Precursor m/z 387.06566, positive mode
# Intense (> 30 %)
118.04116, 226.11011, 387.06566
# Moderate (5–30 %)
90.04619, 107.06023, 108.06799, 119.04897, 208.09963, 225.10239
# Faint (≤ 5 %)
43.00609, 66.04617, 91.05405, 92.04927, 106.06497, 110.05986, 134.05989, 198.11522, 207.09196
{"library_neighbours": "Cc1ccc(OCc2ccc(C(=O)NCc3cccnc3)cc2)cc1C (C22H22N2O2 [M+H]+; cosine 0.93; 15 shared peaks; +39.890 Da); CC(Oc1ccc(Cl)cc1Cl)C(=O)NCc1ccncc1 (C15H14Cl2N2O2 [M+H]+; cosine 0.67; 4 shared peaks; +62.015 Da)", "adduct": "[M+H]+", "candidate_formulas": "C15H21ClF2O3S2 (-1.3 ppm), C20H16Cl2N2O2 (-1.3 ppm), C21H11ClN4O2 (+3.4 ppm), C18H14F4O3S (-4.1 ppm), C15H18ClF3O4S (+4.5 ppm); 108 CHNOPSFCl formulas within 5 ppm", "formula": "C20H16Cl2N2O2", "fragments": "226.11011 C14H14N2O+; 225.10239 C14H13N2O+; 108.06799 C6H8N2+; 107.06023 C6H7N2+; 90.04619 C7H6+", "smiles": "O=C(NCc1ccccn1)c1ccc(COc2cc(Cl)ccc2Cl)cc1", "instrument": "Orbitrap ID-X", "collision_energy": "merged NCE 20/30/60"}
